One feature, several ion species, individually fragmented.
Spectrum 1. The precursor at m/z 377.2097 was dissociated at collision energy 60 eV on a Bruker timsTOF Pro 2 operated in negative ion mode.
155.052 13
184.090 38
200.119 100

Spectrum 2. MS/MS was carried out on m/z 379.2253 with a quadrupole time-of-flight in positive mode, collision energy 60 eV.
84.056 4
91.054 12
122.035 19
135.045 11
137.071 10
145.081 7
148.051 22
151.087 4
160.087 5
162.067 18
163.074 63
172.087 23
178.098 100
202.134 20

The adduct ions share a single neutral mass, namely 378.2170 from 377.2097 as [M-H]-; 378.2180 from 379.2253 as [M+H]+.
1. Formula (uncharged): C21H26N6O
2. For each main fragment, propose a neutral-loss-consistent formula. from the [M+H]+ precursor, 202.134 C12H16N3+, 178.098 C9H12N3O+, 162.067 C8H8N3O+, 122.035 C5H4N3O+, 91.054 C7H7+
3. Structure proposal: c1cccc(-n2nc(C(=O)Nc3cnc(C(C)(C)C)nc3)nc2C)c1C(C)C
